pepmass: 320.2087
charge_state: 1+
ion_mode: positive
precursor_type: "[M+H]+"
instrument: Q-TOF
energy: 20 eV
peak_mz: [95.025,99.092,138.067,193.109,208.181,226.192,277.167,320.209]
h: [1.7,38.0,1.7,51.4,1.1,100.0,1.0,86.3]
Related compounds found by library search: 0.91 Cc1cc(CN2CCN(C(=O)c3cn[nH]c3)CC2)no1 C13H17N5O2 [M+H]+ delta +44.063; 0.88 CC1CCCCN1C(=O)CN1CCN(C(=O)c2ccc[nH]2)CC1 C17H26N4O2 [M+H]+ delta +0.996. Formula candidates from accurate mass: C16H25N5O2 (+1.9 ppm), C11H26ClN9 (+4.6 ppm), C11H25F4N5O (+6.0 ppm), C15H29NO6 (+6.1 ppm), C11H23F2N9 (-9.5 ppm); 11 CHNOPSFCl formulas within 10 ppm. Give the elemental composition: C16H25N5O2. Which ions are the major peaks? 226.192 C12H24N3O+; 193.109 C9H13N4O+; 99.092 C5H11N2+. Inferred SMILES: O=C(CN1CCN(C(=O)c2cn[nH]c2)CC1)NC1CCCCC1.
